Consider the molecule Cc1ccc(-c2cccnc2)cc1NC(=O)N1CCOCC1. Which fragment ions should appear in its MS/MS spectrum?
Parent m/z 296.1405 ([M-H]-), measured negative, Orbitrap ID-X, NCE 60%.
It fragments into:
-----
41.998 <33>
56.050 <28>
86.061 <13>
183.092 <100>
209.071 <80>
-----
